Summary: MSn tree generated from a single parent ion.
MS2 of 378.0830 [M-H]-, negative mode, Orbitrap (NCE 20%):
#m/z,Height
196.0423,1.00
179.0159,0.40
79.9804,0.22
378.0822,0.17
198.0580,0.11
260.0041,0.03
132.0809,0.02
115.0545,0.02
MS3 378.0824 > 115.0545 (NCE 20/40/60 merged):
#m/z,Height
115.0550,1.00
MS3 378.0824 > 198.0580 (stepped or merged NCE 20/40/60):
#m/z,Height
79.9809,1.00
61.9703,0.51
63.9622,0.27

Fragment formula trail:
C18H20NO4S2- -(C9H13NO4S2)-> C9H7-
C18H20NO4S2- -(C9H8O2S)-> C9H12NO2S-
Which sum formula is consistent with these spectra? C18H21NO4S2. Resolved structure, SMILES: Cc1ccc(CCS(=O)(=O)NC2CS(=O)(=O)Cc3ccccc32)cc1.
